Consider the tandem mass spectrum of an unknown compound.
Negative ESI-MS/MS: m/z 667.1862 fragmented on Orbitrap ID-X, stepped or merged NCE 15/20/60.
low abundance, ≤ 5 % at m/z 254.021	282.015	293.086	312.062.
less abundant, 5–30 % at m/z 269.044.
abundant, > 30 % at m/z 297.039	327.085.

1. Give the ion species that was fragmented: [M+HCOO]-
2. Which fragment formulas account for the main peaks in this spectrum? 327.085 C18H15O6-, 312.062 C17H12O6-, 293.086 C11H17O9-
3. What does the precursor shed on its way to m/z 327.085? C12H20O11
4. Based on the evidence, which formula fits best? C29H34O15
5. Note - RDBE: 13
6. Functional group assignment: alcohol; methoxy; glycoside; benzene ring
7. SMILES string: COc1ccc(-c2coc3c(OC)c(OC)cc(OC4OC(CO)C(O)C(O)C4OC4OCC(O)C(O)C4O)c3c2=O)cc1
